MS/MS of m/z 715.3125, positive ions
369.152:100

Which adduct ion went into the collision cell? [2M+Na]+
What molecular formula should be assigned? C15H21F3N4O2
Double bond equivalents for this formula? 6
Which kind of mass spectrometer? Bruker timsTOF Pro 2
Collision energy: 20 eV
CCS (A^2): 249.6
